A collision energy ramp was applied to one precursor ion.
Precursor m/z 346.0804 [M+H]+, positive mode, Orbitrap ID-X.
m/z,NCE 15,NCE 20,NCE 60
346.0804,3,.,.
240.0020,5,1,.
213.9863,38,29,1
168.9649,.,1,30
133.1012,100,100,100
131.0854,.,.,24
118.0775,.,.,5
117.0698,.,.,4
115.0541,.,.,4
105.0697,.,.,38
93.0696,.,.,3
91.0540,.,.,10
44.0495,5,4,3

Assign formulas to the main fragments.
213.9863 C8H9BrNO+, 168.9649 C7H6Br+, 133.1012 C10H13+, 131.0854 C10H11+, 105.0697 C8H9+, 91.0540 C7H7+
Formula:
C18H20BrNO
In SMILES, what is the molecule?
Cc1ccc(C)c(C(C)NC(=O)Cc2ccc(Br)cc2)c1
